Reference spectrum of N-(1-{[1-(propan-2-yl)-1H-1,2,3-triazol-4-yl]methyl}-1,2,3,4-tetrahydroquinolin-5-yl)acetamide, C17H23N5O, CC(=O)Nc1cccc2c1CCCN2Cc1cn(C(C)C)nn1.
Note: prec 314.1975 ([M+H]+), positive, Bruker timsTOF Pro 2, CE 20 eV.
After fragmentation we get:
96.0816[12]
185.1081[26]
191.1186[33]
199.1237[14]
227.1187[12]
268.1814[11]
272.1878[100]
314.1981[61]
CCS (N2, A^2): 175.8
